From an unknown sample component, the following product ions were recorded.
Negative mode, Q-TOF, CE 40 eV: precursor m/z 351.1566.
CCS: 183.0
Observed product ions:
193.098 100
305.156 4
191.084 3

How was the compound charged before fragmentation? [M+HCOO]-. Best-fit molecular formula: C16H22N2O4. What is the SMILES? COc1cccc(CNC(=O)CNC(=O)C2CCOCC2)c1.
